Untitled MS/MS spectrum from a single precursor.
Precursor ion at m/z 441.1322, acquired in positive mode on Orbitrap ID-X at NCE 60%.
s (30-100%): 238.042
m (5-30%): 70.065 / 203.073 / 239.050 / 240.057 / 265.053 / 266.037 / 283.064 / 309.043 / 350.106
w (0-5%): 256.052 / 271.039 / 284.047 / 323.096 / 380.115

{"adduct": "[M+H]+", "formula": "C22H21ClN4O4", "groups": "carboxylic acid, amide, urea, benzene ring, pyridine, aryl chloride", "smiles": "NC(=O)NCCCC(NC(=O)c1cc(-c2ccc(Cl)cc2)nc2ccccc12)C(=O)O", "name": "EiM08-22269"}
